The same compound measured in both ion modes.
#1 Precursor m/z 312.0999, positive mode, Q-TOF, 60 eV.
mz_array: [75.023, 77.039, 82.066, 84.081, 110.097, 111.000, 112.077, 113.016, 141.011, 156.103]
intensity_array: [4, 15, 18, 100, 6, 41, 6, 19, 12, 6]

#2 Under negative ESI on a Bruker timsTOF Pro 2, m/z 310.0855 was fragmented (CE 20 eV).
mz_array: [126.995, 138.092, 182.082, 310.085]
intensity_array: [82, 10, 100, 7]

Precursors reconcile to 311.0926 from 312.0999 as [M+H]+; 311.0928 from 310.0855 as [M-H]-.
1. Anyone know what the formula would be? C15H18ClNO4
2. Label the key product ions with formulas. from the [M-H]- precursor, 182.082 C9H12NO3-, 138.092 C8H12NO-, 126.995 C6H4ClO-
3. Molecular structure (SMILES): CC1(C(=O)O)CCN(C(=O)CCOc2ccccc2Cl)C1
